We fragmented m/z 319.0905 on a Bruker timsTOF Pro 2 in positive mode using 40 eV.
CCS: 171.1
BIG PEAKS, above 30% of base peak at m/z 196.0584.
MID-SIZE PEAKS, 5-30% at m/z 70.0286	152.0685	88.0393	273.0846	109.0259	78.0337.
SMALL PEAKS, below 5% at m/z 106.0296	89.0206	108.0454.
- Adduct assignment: [M+H]+
- Assign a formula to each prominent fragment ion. 273.0846 C12H12F3N2O2+; 196.0584 C7H9F3NO2+; 152.0685 C6H9F3N+; 88.0393 C3H6NO2+; 70.0286 C3H4NO+
- Looking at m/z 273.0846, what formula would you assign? C12H12F3N2O2+
- Deduce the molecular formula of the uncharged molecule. C13H13F3N2O4
- How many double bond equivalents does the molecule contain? 7
- Elucidated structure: CC1C(C(F)(F)F)OCCN1C(=O)c1ccc(C(=O)O)nc1
